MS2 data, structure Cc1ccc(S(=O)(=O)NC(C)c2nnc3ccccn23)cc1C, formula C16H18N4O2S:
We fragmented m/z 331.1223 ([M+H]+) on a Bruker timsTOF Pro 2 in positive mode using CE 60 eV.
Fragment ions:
less abundant (5-30%): 79.0543 77.0388 [C6H5+] 78.0347 103.0546 [C8H7+] 147.0670 [C7H7N4+]
abundant (above 30% of base peak): 120.0560 [C6H6N3+] 105.0702 [C8H9+] 93.0451
Ion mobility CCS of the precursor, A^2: 178.8
